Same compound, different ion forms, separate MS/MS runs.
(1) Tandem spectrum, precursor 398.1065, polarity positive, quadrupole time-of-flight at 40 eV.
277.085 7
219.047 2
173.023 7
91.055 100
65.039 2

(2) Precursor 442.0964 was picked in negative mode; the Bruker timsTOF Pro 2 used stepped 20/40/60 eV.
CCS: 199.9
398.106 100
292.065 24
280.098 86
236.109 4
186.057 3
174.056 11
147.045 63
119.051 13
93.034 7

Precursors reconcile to 397.0992 from 398.1065 as [M+H]+; 397.0982 from 442.0964 as [M+HCOO]-.
1. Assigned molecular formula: C21H19NO5S
2. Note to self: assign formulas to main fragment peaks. from the [M+H]+ precursor, 277.085 C18H13O3+, 173.023 C10H5O3+, 91.055 C7H7+
3. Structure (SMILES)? O=C(c1cc2ccccc2oc1=O)N(Cc1ccccc1)C1CCS(=O)(=O)C1
